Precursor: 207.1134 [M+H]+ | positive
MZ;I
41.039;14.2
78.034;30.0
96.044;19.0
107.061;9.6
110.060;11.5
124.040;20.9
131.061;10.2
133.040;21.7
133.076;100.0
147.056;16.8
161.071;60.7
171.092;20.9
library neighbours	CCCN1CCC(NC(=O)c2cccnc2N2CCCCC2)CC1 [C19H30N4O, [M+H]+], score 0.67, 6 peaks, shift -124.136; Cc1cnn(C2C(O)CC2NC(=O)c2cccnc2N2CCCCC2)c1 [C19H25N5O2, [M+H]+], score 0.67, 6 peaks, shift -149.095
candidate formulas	C8H15FN2O3 (-2.7 ppm), C11H14N2O2 (+2.9 ppm)
formula	C11H14N2O2
fragments	161.071 C9H9N2O+, 133.076 C8H9N2+, 78.034 C5H4N+
smiles	O=C(O)c1cccnc1N1CCCCC1
name	2-Piperidinonicotinic acid
instrument	Orbitrap ID-X
collision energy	NCE 60%
